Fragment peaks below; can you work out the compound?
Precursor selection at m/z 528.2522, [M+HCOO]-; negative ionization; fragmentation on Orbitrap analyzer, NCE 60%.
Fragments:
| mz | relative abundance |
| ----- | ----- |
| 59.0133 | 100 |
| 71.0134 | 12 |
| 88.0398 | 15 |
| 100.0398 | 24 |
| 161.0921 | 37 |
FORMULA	C18H37N5O10
SMILES	NCC1OC(OC2C(N)CC(N)C(OC3OC(CO)C(O)C(N)C3O)C2O)C(N)C(O)C1O
NAME	bekanamycin
MAIN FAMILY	Streptomycetaceae
